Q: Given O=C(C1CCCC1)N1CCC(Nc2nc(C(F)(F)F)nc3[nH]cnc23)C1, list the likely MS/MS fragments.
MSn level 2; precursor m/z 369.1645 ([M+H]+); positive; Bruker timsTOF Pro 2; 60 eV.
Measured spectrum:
[273.108, 12], [256.081, 19], [245.077, 16], [244.081, 18], [242.066, 7], [228.050, 100], [224.076, 6], [216.049, 6], [204.050, 48], [203.054, 5], [187.023, 11], [184.044, 53], [183.049, 6], [119.036, 28], [70.066, 6], [69.070, 13]
Collision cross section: 177.2
